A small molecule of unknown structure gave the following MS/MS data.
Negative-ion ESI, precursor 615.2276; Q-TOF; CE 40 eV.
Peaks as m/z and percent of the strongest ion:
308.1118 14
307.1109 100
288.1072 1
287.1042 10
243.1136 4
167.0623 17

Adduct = [2M-H]-
Formula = C15H17FN2O4
Smiles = CC(=O)Nc1ccc(F)c(NC(=O)C2CCC(C(=O)O)C2)c1
Name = rac-(1R,3S)-3-[(5-acetamido-2-fluorophenyl)carbamoyl]cyclopentane-1-carboxylic acid
